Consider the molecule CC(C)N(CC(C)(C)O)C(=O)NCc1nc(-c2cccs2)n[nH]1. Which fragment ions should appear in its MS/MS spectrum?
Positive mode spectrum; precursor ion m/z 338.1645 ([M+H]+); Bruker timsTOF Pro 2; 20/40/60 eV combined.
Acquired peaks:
strong (>30%): 164.028 [C7H6N3S+] 132.139 [C7H18NO+] 114.128 [C7H16N+] 181.055 [C7H9N4S+] 207.034 [C8H7N4OS+] 110.006 320.154 [C15H22N5OS+] 98.061 [C5H8NO+]
CCS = 183.6
